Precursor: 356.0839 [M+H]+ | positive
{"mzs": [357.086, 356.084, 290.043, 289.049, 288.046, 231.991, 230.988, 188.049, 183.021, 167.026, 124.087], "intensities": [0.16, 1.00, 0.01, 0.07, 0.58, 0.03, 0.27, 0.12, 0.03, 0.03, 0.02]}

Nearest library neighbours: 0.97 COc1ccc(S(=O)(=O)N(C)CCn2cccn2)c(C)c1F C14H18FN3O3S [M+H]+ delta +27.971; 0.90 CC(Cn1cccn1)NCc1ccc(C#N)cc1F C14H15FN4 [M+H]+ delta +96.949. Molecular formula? C15H18ClN3O3S. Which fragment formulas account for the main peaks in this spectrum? 288.046 C12H15ClNO3S+, 230.988 C9H8ClO3S+, 167.026 C9H8ClO+. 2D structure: c1ccnn1CCN(C)S(=O)(=O)c1cc(Cl)c2c(c1)CC(C)O2. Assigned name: 7-chloro-N,2-dimethyl-N-[2-(1H-pyrazol-1-yl)ethyl]-2,3-dihydro-1-benzofuran-5-sulfonamide. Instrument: Bruker timsTOF Pro 2. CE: 20 eV.
